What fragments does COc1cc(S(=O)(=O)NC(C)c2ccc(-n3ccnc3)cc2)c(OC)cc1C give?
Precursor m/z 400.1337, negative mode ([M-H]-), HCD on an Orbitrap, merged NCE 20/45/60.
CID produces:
[400.1319,100 / 215.0369,42 / 143.0603,32 / 137.0232,29 / 185.9977,28 / 64.9695,25 / 122.0363,22 / 63.9617,14 / 135.0440,14 / 151.0752,11 / 152.0466,8 / 184.0866,6 / 201.0209,5 / 121.0648,4 / 67.0294,4 / 93.0336,4]
